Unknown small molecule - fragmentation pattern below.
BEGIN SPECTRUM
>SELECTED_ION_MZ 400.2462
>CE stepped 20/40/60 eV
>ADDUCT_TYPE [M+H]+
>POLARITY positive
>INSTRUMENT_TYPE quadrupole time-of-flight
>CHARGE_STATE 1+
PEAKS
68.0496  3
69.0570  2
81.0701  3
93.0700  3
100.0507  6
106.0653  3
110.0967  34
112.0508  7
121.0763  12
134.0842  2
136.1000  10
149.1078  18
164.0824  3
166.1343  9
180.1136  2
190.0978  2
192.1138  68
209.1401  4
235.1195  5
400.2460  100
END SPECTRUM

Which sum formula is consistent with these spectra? C20H29N7O2. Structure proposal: C1CC(C2CC2)C(c2n[nH]c(=O)n2C)N1C(=O)NCCc1ccc(N(C)C)nc1.
